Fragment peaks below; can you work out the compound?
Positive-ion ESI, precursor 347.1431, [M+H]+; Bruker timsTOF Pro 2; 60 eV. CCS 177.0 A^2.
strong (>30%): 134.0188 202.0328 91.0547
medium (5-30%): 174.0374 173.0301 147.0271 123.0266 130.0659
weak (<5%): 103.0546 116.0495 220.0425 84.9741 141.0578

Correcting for [M+H]+, the parent compound comes out at 347.1431 - 1.0073 = 346.1358 Da.
With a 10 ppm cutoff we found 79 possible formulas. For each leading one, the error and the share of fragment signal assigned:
C18H22N2O3S +2.1 ppm, 98%
C10H18N8O6 +2.6 ppm, 93%
C12H23N6O2PS +5.0 ppm, 76%
Note: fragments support C18H22N2O3S best. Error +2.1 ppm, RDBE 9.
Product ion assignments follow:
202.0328 C11H8NOS+, loss of C7H15NO2
174.0374 C10H8NS+, loss of C8H15NO3
173.0301 C10H7NS+, loss of C8H16NO3
91.0547 C7H7+, loss of C11H16N2O3S; benzyl/tropylium
The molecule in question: 2-{[1-(2-benzyl-1,3-thiazole-4-carbonyl)piperidin-4-yl]oxy}ethan-1-ol (C18H22N2O3S), SMILES c1(Cc2nc(C(=O)N3CCC(OCCO)CC3)cs2)ccccc1.
